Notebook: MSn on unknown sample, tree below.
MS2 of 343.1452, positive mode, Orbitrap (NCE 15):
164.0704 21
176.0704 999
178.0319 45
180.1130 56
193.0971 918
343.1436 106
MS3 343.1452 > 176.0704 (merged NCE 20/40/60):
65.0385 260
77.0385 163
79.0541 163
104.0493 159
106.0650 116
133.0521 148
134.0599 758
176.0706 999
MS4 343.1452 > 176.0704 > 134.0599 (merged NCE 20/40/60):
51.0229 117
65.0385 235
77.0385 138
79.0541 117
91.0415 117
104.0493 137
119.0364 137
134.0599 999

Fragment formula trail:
C19H20FN2O3+ -(C9H10FNO)-> C10H10NO2+ -(C2H2O)-> C8H8NO+
Which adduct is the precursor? [M+H]+. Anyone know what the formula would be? C19H19FN2O3. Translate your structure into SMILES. N(Cc1ccc(-c2c(C)noc2C)o1)C(=O)CCc1ccccc1F.
